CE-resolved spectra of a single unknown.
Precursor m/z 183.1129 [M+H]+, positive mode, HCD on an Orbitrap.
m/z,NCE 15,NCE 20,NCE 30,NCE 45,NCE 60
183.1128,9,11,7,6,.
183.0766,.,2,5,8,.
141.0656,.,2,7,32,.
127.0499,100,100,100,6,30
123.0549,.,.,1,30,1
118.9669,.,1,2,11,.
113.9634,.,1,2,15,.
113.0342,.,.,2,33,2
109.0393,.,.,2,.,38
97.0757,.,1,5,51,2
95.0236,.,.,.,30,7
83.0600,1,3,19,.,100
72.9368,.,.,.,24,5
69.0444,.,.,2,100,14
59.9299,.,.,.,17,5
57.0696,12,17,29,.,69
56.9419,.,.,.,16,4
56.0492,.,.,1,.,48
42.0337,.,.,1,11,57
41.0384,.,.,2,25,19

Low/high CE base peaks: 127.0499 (C5H7N2O2+) / 83.0600 (C4H7N2+).
fragments	127.0499 C5H7N2O2+, 123.0549 C6H7N2O+, 113.0342 C4H5N2O2+, 109.0393 C5H5N2O+, 95.0236 C4H3N2O+, 83.0600 C4H7N2+, 69.0444 C3H5N2+, 57.0696 C4H9+
formula	C9H14N2O2
smiles	n1(C(C)(C)C)cc(C(=O)O)c(C)n1
